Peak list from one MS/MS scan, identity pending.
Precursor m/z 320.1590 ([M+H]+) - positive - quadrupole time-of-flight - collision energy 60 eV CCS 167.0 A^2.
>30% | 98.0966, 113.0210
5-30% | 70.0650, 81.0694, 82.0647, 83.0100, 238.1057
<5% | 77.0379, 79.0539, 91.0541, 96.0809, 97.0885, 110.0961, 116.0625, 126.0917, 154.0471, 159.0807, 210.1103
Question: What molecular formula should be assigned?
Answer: C14H20F3N3O2
Question: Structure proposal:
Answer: Cc1cnn(CC2CCCCN2C(=O)COCC(F)(F)F)c1
